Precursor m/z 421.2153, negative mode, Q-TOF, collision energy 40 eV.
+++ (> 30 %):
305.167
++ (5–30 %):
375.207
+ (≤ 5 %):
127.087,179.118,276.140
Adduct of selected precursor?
[M+HCOO]-
Monoisotopic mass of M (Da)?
376.2162
Molecular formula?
C21H29FN2O3
MS2 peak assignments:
375.207 C21H28FN2O3-; 305.167 C17H22FN2O2-
What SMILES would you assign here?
CCCC(=O)N1CCCC(C(=O)NC2(c3ccc(F)cc3)CCOCC2)C1
